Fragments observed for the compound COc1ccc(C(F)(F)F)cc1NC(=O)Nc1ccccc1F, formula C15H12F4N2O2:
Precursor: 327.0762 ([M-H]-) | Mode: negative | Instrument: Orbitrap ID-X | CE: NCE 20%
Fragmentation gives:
190.049 100 C8H7F3NO-
110.041 82 C6H5FN-
175.025 23 C7H4F3NO-
327.076 2 C15H11F4N2O2-
